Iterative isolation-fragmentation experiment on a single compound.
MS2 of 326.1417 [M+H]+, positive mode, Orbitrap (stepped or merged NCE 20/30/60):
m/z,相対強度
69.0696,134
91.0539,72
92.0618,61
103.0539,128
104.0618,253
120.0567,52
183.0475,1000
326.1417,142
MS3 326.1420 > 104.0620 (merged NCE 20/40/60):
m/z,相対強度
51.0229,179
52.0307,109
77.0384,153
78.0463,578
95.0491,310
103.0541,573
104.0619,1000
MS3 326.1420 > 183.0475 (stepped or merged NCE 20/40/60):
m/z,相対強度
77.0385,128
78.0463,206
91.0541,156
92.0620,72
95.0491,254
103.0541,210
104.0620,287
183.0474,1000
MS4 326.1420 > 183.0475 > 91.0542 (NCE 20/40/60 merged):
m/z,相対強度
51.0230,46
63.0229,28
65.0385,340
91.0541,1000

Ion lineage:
C16H24NO4S+ -(C8H16NO4S)-> C8H8+
C16H24NO4S+ -(C7H13NO2)-> C9H11O2S+ -(C2H4O2S)-> C7H7+
{"formula": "C16H23NO4S", "smiles": "Cc1ccc(CNC(=O)C2(C(C)C)COC2)cc1S(C)(=O)=O"}
